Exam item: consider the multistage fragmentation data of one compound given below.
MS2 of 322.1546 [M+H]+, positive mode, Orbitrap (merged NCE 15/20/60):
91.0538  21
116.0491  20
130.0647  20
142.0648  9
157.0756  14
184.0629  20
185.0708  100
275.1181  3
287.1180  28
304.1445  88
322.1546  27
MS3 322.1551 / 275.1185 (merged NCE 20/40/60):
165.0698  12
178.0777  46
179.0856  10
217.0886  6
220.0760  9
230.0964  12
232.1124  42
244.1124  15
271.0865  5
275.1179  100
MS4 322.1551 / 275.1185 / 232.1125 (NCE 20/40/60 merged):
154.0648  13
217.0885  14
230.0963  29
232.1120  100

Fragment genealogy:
C19H20N3O2+, minus CH5NO gives C18H15N2O+, minus CHNO gives C17H14N+
{"formula": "C19H19N3O2", "name": "1-phenyl-2-{[3-(2-pyrimidinyloxy)benzyl]amino}ethanol", "smiles": "c1cnc(Oc2cccc(CNCC(O)c3ccccc3)c2)nc1"}
